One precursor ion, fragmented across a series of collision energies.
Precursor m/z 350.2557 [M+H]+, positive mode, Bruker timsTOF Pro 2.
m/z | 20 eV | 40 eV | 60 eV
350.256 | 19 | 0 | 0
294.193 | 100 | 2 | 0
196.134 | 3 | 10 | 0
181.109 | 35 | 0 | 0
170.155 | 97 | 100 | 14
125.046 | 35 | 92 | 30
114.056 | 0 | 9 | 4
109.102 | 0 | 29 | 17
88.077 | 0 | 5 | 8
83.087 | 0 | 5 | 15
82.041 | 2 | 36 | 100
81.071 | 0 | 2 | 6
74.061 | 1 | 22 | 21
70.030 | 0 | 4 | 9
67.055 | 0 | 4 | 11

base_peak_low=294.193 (C14H24N5O2+); base_peak_high=82.041 (C3H4N3+)
What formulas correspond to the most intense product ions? 294.193 C14H24N5O2+; 196.134 C11H18NO2+; 181.109 C8H13N4O+; 170.155 C10H20NO+; 125.046 C4H5N4O+; 109.102 C8H13+; 83.087 C6H11+; 82.041 C3H4N3+
Which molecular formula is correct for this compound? C18H31N5O2
Any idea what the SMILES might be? CC(C)(C)n1ncnc1CNC(=O)N1CCOC(C2CCCCC2)C1
